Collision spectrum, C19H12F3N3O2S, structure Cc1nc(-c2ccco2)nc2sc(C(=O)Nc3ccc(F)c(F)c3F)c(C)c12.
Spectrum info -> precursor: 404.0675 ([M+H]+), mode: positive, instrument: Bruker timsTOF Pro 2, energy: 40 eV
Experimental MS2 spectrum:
- 169.077	6.5
- 188.041	2.7
- 197.072	8.4
- 201.049	22.9 <C11H9N2S+>
- 202.056	26.5
- 203.063	17.5 <C11H11N2S+>
- 204.062	3.5
- 229.043	43.4 <C12H9N2OS+>
- 230.051	29.1
- 257.038	12.9 <C13H9N2O2S+>
- 356.067	3.7 <C18H12F2N3OS+>
- 376.073	50.3 <C18H13F3N3OS+>
- 378.067	2.5
- 384.063	2.2 <C19H12F2N3O2S+>
- 404.069	100.0 <C19H13F3N3O2S+>
Collision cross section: 192.5
